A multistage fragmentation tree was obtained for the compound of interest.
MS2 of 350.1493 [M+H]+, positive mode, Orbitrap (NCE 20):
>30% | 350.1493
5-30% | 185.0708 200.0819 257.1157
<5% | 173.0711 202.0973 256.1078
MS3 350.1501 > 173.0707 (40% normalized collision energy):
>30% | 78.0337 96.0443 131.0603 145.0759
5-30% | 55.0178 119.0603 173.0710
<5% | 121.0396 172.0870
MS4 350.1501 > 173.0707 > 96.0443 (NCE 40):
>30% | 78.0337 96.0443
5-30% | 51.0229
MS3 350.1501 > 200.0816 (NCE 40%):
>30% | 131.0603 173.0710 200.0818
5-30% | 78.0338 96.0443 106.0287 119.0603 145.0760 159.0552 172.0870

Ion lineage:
C20H20N3O3+ -(C10H11NO2)-> C10H9N2O+ -(C5H3N)-> C5H6NO+
C20H20N3O3+ -(C9H10O2)-> C11H10N3O+
FORMULA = C20H19N3O3
SMILES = CC(Oc1ccccc1)C(=O)N1CCc2nc3ccccn3c(=O)c2C1
